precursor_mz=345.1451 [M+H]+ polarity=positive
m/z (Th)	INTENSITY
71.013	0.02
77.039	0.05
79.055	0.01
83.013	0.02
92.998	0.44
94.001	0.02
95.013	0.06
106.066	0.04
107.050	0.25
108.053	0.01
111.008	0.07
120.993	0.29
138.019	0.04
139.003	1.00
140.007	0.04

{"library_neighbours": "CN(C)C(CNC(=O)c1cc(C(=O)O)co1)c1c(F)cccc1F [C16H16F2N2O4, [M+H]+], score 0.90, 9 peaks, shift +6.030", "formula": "C18H20N2O5", "smiles": "CC(=O)N(Cc1ccc(NC(=O)c2cc(C(=O)O)co2)cc1)C(C)C", "instrument": "Bruker timsTOF Pro 2", "collision_energy": "60 eV", "ccs": "194.1"}
